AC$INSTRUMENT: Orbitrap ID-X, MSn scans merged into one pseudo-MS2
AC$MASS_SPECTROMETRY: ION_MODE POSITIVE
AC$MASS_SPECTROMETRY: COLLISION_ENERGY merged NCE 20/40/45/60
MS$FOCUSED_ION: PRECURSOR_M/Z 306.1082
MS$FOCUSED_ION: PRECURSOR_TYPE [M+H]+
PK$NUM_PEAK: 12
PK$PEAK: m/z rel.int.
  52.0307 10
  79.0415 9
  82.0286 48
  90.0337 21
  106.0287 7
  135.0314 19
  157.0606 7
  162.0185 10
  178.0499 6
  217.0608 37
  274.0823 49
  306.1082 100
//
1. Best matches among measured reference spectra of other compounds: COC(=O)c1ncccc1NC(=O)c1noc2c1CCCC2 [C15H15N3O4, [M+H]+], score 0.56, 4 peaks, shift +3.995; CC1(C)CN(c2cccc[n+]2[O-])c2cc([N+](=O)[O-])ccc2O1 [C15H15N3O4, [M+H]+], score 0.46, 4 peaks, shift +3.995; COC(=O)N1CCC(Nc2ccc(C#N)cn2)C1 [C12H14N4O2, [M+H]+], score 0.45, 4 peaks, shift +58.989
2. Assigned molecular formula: C14H15N3O5
3. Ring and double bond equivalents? 9
4. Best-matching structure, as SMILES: COC(=O)Nc1cccc(Oc2cc(=O)n(C)c(=O)n2C)c1
